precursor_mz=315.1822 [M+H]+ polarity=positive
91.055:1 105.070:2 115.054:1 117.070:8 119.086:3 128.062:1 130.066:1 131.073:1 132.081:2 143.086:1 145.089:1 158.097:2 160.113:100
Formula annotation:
C17H22N4O2
Main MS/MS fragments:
160.113 C11H14N+, 117.070 C9H9+
What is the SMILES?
n1c(C)noc1C(C)NC(=O)C(C)N1CCc2ccccc2C1
Identity:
N-[1-(3-methyl-1,2,4-oxadiazol-5-yl)ethyl]-2-(1,2,3,4-tetrahydroisoquinolin-2-yl)propanamide
Which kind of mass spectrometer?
Bruker timsTOF Pro 2
CE:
40 eV
CCS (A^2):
178.8
